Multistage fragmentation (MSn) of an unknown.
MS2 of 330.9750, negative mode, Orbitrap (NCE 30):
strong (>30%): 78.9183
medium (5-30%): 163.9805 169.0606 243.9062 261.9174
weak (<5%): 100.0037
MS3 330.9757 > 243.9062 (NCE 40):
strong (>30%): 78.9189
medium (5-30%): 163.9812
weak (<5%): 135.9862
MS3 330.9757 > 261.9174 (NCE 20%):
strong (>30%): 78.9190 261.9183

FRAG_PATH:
C11H12BrN2O3S- -(C4H9NO)-> C7H3BrNO2S-
Q: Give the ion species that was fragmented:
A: [M-H]-
Q: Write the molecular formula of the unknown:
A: C11H13BrN2O3S
Q: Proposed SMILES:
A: O=C(NCC(=O)N1CCOCC1)c1csc(Br)c1
